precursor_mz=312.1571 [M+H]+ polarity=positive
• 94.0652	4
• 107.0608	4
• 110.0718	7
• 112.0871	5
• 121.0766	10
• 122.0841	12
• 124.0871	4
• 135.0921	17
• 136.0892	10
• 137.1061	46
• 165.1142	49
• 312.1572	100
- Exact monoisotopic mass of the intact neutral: 311.1495
- Possible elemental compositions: C15H17N7O (+1.2 ppm), C7H18F5N7O (+1.7 ppm), C11H22FN3O6 (+1.8 ppm), C13H27FNO2PS (+4.5 ppm), C9H22ClN7O3 (+8.2 ppm); 29 CHNOPSFCl formulas within 10 ppm
- Which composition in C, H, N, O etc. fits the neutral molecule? C15H17N7O
- Fragment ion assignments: 165.1142 C8H13N4+; 122.0841 C7H10N2+; 121.0766 C7H9N2+
- Identity: 3-[5-({3-ethyl-5H,6H,7H,8H-[1,2,4]triazolo[4,3-a]pyrazin-7-yl}methyl)-1,2,4-oxadiazol-3-yl]pyridine
- Assigned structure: CCc1nnc2n1CCN(Cc1nc(-c3cccnc3)no1)C2
- MS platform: Bruker timsTOF Pro 2
- Collision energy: 20/40/60 eV combined
- CCS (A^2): 166.8
